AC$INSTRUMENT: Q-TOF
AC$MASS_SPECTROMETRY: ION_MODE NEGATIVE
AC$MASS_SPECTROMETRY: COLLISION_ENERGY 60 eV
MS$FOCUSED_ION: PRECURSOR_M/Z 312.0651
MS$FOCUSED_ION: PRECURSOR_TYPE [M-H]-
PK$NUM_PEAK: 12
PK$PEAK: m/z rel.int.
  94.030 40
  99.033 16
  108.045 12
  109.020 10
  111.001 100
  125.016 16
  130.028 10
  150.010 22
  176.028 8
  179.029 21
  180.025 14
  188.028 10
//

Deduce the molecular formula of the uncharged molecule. C14H16ClNO5
Ring/double-bond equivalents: 7
Predicted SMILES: O=C(O)CN(Cc1ccc(Cl)cc1)C(=O)C1COCCO1
